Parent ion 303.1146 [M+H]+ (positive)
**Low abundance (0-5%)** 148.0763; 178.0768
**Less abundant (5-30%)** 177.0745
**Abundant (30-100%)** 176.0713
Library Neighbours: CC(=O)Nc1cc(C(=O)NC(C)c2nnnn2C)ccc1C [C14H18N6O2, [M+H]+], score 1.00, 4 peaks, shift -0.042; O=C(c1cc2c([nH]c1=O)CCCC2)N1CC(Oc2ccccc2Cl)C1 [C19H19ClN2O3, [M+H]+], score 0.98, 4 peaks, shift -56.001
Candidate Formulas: C16H15FN2O3 (+2.2 ppm), C15H20ClFO3 (-3.9 ppm), C14H12F2N6 (-6.0 ppm), C9H18N8S2 (-7.5 ppm), C11H13F3N6O (-9.8 ppm); 50 CHNOPSFCl formulas within 10 ppm
Formula: C16H15FN2O3
Rdbe: 10
Smiles: CCC(=O)Nc1cccc(C(=O)Nc2ccc(O)cc2F)c1
Instrument: Bruker timsTOF Pro 2
Collision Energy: 20 eV
Ccs: 179.4
